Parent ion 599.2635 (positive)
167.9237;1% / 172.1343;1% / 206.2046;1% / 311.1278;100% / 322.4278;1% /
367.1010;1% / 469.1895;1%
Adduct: [2M+Na]+
Formula: C15H17FN4O
Fragments: 311.1278 C15H17FN4NaO+
Instrument: Bruker timsTOF Pro 2
Collision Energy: stepped 20/40/60 eV
